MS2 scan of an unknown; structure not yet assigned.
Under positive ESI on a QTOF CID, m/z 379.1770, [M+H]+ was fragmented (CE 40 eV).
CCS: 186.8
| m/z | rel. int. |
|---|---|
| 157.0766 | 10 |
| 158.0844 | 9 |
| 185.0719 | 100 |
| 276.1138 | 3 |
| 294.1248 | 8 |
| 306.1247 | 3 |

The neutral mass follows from [M+H]+ as 379.1770 - 1.0073 = 378.1697 Da.
89 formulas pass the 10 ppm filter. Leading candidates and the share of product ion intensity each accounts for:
C14H22N10OS -0.4 ppm, 100%
C21H22N4O3 +1.4 ppm, 100%
C19H27N2O4P -3.0 ppm, 100%
Fragment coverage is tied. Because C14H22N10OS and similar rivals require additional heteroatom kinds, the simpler C21H22N4O3 is chosen (+1.4 ppm; RDBE 13).
Sub-formulas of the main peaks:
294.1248 C17H16N3O2+, loss of C4H7NO
185.0719 C11H9N2O+, loss of C10H14N2O2
158.0844 C10H10N2+, loss of C11H13N2O3
157.0766 C10H9N2+, loss of C11H14N2O3
Which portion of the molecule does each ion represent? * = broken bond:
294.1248 *Oc1ccc(NC(=O)c2ccc3nc(C)c(C)nc3c2)cc1
185.0719 *C(=O)c1ccc2nc(C)c(C)nc2c1
158.0844 *c1ccc2nc(C)c(C)nc2c1
157.0766 *c1ccc2nc(C)c(C)nc2c1
Output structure CCNC(=O)COc1ccc(NC(=O)c2ccc3nc(C)c(C)nc3c2)cc1, formula C21H22N4O3.
